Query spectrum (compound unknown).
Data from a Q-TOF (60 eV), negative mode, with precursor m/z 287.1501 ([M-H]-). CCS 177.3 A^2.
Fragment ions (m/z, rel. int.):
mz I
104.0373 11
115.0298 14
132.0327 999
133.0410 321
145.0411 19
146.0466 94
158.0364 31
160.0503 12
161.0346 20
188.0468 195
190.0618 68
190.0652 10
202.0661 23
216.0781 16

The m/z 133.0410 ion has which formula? C7H5N2O-
From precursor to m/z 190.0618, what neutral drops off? C6H11N
Write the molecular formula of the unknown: C15H20N4O2
Unsaturation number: 8
Give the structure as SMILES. CN1CCC(N(C)C(=O)c2ccc3[nH]c(=O)[nH]c3c2)CC1
